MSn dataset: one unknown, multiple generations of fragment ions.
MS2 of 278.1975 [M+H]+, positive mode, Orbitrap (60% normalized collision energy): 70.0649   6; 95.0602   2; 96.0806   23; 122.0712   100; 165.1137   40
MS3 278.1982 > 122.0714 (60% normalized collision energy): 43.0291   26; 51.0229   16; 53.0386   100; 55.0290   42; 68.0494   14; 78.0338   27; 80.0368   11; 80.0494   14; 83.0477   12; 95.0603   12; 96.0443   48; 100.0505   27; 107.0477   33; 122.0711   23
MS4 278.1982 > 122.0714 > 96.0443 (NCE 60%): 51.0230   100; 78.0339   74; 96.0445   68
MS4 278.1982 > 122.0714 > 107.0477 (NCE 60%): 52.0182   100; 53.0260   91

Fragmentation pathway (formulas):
C14H24N5O+ -(C8H16N2O)-> C6H8N3+ -(CH3)-> C5H5N3+
What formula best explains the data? C14H23N5O. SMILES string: C1CCN(C(=O)CN2CCC(c3ncn[nH]3)CC2)CC1.
